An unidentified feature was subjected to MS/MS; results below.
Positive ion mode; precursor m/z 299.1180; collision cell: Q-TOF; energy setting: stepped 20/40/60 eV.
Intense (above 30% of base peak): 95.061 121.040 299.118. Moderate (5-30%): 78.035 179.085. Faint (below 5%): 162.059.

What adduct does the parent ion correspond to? [M+H]+
Peak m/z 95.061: C5H7N2+
Neutral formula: C12H18N4O3S
Which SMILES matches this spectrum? CS(=O)(=O)N1CCC(NC(=O)Nc2ccncc2)CC1
